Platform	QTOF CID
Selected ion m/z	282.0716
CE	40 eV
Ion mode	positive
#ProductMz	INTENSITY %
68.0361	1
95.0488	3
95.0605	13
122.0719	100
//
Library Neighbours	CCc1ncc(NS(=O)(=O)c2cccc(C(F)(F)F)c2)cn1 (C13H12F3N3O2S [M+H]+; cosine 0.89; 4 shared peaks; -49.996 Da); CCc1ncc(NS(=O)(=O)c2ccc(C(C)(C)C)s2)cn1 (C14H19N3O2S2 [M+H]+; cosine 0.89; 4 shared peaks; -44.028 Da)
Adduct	[M+H]+
Candidate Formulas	C9H13F2N3O3S (-0.9 ppm), C12H12FN3O2S (+3.2 ppm), C12H7N7O2 (-6.4 ppm), C6H15Cl2F2N5O (+7.7 ppm), C10H16ClNO6 (-8.2 ppm); 40 CHNOPSFCl formulas within 10 ppm
Formula	C12H12FN3O2S
Rdbe	8
Smiles	CCc1ncc(NS(=O)(=O)c2cccc(F)c2)cn1
